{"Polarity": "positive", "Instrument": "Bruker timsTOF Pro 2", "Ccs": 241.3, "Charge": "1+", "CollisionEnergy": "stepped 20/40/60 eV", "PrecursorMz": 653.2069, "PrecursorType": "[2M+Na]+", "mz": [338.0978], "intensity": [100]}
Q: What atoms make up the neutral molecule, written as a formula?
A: C15H16F3NO3
Q: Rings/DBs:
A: 7
